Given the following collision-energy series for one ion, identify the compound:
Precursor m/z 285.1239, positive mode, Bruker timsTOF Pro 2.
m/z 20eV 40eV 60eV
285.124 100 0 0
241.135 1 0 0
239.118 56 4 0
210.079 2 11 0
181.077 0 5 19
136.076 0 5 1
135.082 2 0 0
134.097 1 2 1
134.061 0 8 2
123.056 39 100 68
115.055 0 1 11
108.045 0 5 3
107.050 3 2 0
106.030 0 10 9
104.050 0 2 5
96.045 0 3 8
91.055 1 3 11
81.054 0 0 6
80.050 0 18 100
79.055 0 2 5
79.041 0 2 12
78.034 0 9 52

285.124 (C16H17N2O3+) rules the low-energy spectrum, and 80.050 (C5H6N+) rules the high-energy one.
Adduct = [M+H]+
Fragments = 239.118 C15H15N2O+, 210.079 C13H10N2O+, 181.077 C12H9N2+, 123.056 C6H7N2O+, 115.055 C9H7+, 106.030 C6H4NO+, 91.055 C7H7+, 80.050 C5H6N+
Formula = C16H16N2O3
Smiles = CCC(NC(=O)c1cccnc1)(C(=O)O)c1ccccc1
